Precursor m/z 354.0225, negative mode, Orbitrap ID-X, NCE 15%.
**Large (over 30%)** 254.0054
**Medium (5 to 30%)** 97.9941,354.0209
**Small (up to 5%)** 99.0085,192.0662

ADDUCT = [M-H]-
FORMULA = C13H13N3O5S2
RDBE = 9
CLASS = Benzenesulfonamides
SMILES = O=C(O)CCC(=O)Nc1ccc(S(=O)(=O)Nc2nccs2)cc1
NAME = succinylsulfathiazole
